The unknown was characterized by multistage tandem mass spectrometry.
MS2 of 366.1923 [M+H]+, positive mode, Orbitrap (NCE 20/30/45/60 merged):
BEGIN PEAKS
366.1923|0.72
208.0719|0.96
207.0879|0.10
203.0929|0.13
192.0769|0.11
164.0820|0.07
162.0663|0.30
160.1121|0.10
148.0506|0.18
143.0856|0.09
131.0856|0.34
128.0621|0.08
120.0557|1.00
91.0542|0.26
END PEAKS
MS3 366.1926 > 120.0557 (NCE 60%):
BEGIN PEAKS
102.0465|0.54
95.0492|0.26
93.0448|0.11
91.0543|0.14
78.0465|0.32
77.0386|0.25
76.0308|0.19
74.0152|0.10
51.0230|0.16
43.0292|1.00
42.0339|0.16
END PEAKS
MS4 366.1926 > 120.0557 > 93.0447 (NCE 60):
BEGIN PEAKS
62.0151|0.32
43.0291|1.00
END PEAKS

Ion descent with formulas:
C20H24N5O2+ -(C14H18N2O2)-> C6H6N3+ -(CHN)-> C5H5N2+
1. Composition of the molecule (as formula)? C20H23N5O2
2. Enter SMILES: Cc1oc(-c2cnn(C)c2)nc1C(=O)N1CC(CN)C(c2ccccc2)C1
